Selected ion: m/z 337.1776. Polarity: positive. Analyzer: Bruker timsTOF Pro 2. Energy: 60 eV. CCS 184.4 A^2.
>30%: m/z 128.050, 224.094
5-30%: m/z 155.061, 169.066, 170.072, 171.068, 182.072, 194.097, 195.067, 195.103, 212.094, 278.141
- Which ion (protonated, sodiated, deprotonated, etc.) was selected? [M+H]+
- So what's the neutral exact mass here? 336.1699
- Formulas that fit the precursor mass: C20H23F3O (+0.7 ppm), C18H20N6O (+1.4 ppm), C16H25N4O2P (-3.5 ppm); 41 CHNOPSFCl formulas within 10 ppm
- Write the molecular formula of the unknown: C18H20N6O
- Can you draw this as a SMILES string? CNC(=O)C1(C)CCN(c2cc(-c3ccccc3)nc3ncnn23)C1
